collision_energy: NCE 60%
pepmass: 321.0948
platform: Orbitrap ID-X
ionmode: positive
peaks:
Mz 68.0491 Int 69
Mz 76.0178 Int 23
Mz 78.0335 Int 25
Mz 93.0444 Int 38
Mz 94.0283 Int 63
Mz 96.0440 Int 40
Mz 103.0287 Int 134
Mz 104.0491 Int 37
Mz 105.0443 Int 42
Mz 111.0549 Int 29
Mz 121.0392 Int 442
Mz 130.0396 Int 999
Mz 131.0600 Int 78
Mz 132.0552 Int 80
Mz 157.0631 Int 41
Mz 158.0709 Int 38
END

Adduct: [M+H]+
Formula: C15H11F3N4O
Smiles: N#Cc1ncccc1N1CC(Oc2ccnc(C(F)(F)F)c2)C1
